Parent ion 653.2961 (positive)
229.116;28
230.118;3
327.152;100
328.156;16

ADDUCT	[2M+H]+
NEUTRAL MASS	326.1442
FORMULA	C16H20F2N2O3
INSTRUMENT	Bruker timsTOF Pro 2
COLLISION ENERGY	40 eV
CCS	245.0
